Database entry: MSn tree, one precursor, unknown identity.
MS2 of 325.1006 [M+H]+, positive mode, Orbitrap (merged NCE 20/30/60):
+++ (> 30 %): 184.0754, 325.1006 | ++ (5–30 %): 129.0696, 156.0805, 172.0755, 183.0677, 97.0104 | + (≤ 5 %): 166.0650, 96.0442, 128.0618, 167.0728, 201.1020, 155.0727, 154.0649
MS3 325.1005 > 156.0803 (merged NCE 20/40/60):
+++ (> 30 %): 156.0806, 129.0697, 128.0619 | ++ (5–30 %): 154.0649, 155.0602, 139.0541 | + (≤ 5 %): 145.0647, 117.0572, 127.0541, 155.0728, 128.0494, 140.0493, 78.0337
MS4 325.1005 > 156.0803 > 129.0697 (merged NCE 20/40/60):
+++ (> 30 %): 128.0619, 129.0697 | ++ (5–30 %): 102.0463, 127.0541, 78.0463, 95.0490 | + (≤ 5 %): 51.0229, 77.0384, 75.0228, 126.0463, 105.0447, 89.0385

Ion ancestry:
C18H17N2O2S+ -(C7H7NO2S)-> C11H10N+ -(CHN)-> C10H9+
From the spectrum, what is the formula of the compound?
C18H16N2O2S
What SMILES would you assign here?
O=C(Cc1ccsc1)NCc1cccnc1Oc1ccccc1
Which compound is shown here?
N-[(2-PHENOXYPYRIDIN-3-YL)METHYL]-2-(THIOPHEN-3-YL)ACETAMIDE
